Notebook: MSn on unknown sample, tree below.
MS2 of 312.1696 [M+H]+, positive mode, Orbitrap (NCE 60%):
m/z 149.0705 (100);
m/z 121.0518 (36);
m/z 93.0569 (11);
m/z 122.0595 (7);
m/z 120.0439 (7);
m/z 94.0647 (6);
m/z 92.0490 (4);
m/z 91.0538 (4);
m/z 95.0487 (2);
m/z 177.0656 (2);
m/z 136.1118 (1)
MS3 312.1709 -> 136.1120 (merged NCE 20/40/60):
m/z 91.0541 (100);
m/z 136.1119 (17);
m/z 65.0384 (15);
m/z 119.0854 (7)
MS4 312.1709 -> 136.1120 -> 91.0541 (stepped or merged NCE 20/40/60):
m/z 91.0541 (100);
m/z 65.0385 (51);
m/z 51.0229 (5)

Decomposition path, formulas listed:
C18H22N3O2+ -(C9H8N2O2)-> C9H14N+ -(C2H7N)-> C7H7+
Formula: C18H21N3O2
Smiles: c1(=O)ccc(C2CC2)nn1CC(=O)NCCCc1ccccc1
